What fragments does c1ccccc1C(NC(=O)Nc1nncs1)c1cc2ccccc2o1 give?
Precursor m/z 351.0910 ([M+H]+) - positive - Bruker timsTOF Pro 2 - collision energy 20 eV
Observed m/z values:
<mz_array>351.0918 207.0809 106.0657 102.0126</mz_array>
<intensity_array>0.207 1.000 0.062 0.521</intensity_array>
